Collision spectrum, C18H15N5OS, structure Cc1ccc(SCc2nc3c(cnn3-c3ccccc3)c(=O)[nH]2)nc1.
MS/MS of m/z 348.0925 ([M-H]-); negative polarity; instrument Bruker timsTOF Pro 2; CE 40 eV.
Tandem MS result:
141.0470:14 143.0621:10 184.0519:51 211.0626:10[C11H7N4O-] 224.0709:100[C12H8N4O-] 256.0433:73[C12H8N4OS-] 314.1048:50
